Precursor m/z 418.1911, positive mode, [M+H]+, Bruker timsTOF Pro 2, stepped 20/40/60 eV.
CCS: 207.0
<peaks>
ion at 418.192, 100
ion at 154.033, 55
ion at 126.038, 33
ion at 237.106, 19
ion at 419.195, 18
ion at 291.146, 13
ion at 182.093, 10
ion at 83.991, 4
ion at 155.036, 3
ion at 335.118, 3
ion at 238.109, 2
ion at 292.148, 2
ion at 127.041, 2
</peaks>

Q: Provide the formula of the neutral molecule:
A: C20H27N5O3S
Q: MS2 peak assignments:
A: 291.146 C14H19N4O3+; 237.106 C12H17N2OS+; 182.093 C8H12N3O2+; 154.033 C7H8NOS+; 126.038 C6H8NS+
Q: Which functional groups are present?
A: amide, piperidine, morpholine, thiazole
Q: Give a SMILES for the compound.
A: CC(C)c1ncc(C(=O)N2CCCC(n3ncc(N4CCOCC4)cc3=O)C2)s1
